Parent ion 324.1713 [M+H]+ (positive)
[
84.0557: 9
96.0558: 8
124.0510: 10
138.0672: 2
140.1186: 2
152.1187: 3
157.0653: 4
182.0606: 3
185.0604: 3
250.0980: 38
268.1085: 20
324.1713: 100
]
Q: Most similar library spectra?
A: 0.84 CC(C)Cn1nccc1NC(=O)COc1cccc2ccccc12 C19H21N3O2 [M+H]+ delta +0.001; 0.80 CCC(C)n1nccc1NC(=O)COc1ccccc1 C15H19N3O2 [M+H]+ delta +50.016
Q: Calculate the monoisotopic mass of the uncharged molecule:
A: 323.1634
Q: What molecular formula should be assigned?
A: C19H21N3O2
Q: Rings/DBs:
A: 11
Q: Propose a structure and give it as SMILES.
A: CC(C)Cn1nccc1NC(=O)COc1ccc2ccccc2c1
Q: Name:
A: N-[1-(2-methylpropyl)-1H-pyrazol-5-yl]-2-(naphthalen-2-yloxy)acetamide
Q: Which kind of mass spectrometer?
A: Bruker timsTOF Pro 2
Q: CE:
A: 20 eV
Q: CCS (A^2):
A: 175.4
